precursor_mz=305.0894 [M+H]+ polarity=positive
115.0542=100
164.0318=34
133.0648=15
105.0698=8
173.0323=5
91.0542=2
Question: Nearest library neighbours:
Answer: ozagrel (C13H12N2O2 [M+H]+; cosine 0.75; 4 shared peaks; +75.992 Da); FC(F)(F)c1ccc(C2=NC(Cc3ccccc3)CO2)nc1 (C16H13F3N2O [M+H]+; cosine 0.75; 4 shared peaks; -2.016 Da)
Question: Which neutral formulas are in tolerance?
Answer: C16H11F3N2O (-0.7 ppm), C9H20O9S (-2.2 ppm), C13H18ClFN2OS (+2.9 ppm), C13H12F4N2O2 (-4.5 ppm); 29 CHNOPSFCl formulas within 5 ppm
Question: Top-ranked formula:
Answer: C16H11F3N2O
Question: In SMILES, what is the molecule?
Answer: FC(F)(F)c1ccc(C2=NC3c4ccccc4CC3O2)nc1
Question: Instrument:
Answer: Orbitrap ID-X
Question: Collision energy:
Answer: NCE 60%
